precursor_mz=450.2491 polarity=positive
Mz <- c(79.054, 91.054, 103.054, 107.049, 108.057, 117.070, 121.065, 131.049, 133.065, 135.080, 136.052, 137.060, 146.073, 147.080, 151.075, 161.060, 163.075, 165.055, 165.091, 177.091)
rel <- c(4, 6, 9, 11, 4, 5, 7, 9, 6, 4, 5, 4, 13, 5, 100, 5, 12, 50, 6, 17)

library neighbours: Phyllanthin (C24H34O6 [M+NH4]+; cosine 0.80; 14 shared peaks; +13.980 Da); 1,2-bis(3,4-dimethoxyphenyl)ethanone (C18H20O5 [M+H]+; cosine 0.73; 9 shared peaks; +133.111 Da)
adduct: [M+NH4]+
neutral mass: 432.2148
candidate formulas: C24H32O7 (+1.1 ppm), C21H33FO8 (-1.6 ppm), C19H39Cl2FN2OS (+2.0 ppm); 66 CHNOPSFCl formulas within 5 ppm
formula: C24H32O7
fragments: 177.091 C11H13O2+; 165.055 C9H9O3+; 151.075 C9H11O2+
diagnostic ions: 121.065 = methoxybenzyl, 107.049 = hydroxybenzyl, 91.054 = benzyl/tropylium
np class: Shikimates and Phenylpropanoids / Lignans
smiles: COCC(Cc1ccc(OC)c(OC)c1)C(COC)Cc1cc(OC)c2c(c1)OCO2
name: Niranthin
reported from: Phyllanthus niruri, Phyllanthus urinaria, Phyllanthus virgatus and others
instrument: Orbitrap ID-X
collision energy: 60% (normalized)
